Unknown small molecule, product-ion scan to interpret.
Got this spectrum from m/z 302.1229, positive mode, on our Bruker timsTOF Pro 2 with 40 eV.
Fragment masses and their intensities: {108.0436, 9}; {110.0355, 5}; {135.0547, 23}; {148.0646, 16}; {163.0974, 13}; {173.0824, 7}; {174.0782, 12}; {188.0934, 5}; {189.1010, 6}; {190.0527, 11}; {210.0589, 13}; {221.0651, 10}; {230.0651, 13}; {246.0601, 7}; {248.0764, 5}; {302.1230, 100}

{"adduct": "[M+H]+", "formula": "C12H14F3N5O", "smiles": "CC1(C)CN(c2ncnc3nc[nH]c23)CC(C(F)(F)F)O1", "name": "6-[2,2-dimethyl-6-(trifluoromethyl)morpholin-4-yl]-7H-purine"}
